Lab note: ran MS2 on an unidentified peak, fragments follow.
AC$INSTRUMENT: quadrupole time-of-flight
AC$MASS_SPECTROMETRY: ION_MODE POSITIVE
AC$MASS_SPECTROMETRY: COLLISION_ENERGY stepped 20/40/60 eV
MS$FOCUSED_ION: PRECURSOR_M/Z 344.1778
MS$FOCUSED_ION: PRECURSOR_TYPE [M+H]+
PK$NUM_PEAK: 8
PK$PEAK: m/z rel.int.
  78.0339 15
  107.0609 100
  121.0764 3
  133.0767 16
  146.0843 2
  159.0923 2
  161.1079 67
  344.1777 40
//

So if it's [M+H]+, the molecule itself is 344.1778 - 1.0073 = 343.1705 Da.
Of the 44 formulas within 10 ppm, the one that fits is C19H22FN3O2 (+2.7 ppm, RDBE 10).
So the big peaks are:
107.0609 C6H7N2+, loss of C13H16FNO2
78.0339 C5H4N+, loss of C14H19FN2O2
Fragment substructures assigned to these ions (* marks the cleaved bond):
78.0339 *c1ccccn1
Taken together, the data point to CN(C(=O)COc1ccccc1F)C1CCN(c2ccccn2)CC1 (C19H22FN3O2).
